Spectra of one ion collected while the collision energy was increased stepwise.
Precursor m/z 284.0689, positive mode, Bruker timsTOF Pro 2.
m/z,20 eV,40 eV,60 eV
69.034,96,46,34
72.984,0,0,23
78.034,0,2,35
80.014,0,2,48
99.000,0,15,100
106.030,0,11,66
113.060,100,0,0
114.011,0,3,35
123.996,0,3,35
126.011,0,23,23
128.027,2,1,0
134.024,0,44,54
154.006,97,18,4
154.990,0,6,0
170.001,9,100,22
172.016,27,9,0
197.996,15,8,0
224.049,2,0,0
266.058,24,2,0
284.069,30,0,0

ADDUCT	[M+H]+
FORMULA	C13H14ClNO4
SMILES	O=C(CC1CCOC1)Nc1ccc(Cl)c(C(=O)O)c1
